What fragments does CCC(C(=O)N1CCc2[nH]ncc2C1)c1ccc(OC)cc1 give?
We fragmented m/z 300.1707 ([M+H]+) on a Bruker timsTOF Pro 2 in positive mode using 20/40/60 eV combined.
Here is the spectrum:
data = [(77.039, 3), (80.050, 16), (91.055, 16), (95.061, 15), (107.061, 20), (121.065, 95), (124.087, 54), (134.073, 3), (149.097, 100), (256.059, 3), (300.171, 74)]
